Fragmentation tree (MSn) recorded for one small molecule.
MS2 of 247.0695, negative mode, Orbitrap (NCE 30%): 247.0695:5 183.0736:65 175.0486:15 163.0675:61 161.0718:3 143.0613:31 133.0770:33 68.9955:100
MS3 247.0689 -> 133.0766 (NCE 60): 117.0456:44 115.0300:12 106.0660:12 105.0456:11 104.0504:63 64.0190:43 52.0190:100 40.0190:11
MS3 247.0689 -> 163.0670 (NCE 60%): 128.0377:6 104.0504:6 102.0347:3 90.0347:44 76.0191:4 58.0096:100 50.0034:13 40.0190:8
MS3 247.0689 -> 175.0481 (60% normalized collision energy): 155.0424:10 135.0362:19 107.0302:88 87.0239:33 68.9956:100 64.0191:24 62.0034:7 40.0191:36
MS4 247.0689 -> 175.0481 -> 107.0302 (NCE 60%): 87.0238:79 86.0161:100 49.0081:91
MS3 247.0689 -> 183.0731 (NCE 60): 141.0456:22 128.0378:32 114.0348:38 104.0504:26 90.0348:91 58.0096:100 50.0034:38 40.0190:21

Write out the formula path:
C10H10F3N2O2- -(C2HF3O2)-> C8H9N2-
C10H10F3N2O2- -(CH2F2O2)-> C9H8FN2-
C10H10F3N2O2- -(C3H4O2)-> C7H6F3N2-
C10H10F3N2O2- -(CHFO2)-> C9H9F2N2-
adduct	[M-H]-
formula	C10H11F3N2O2
smiles	c12c(C(F)(F)F)nn(C(C)C(=O)O)c1CCC2
